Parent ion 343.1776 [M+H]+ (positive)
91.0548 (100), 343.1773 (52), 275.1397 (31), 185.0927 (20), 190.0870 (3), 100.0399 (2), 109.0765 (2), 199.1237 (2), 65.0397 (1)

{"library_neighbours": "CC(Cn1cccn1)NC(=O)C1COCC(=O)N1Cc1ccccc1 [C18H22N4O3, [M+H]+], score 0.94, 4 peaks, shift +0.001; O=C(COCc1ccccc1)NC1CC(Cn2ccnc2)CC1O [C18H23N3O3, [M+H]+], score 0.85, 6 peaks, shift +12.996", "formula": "C18H22N4O3", "name": "4-benzyl-5-oxo-N-[3-(1H-pyrazol-1-yl)propyl]morpholine-3-carboxamide", "smiles": "O=C(NCCCn1cccn1)C1COCC(=O)N1Cc1ccccc1", "instrument": "Bruker timsTOF Pro 2", "collision_energy": "20/40/60 eV combined"}
